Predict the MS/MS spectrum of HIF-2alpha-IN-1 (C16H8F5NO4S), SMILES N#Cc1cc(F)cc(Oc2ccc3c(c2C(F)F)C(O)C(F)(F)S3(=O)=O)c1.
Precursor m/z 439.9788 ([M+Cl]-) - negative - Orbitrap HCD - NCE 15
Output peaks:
<moz>136.0212 333.9968 340.0400 354.0036 383.9943 404.0005 439.9771</moz>
<intensity>2 2 3 73 100 50 14</intensity>
<ion>"" "" "C16H7F5NO2-" "C15H7F3NO4S-" "C16H6F4NO4S-" "C16H7F5NO4S-" ""</ion>
